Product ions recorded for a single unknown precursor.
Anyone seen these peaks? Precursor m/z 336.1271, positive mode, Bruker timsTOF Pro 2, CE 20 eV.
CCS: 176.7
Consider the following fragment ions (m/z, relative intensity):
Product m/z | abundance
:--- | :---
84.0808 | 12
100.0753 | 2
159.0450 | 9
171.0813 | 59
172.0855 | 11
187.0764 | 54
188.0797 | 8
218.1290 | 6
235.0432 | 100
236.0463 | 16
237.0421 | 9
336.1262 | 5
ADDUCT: [M+H]+
FORMULA: C17H21NO4S
SMILES: CCOc1ccc(S(=O)(=O)NCC2CCCO2)c2ccccc12
